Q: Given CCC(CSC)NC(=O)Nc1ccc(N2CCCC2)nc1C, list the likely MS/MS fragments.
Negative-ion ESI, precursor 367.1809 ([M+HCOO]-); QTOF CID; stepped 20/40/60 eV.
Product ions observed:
[321.175,76] C16H25N4OS-;[273.172,8] C15H21N4O-;[176.118,100] C10H14N3-;[147.080,20];[121.065,3]
Ion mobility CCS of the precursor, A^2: 199.4
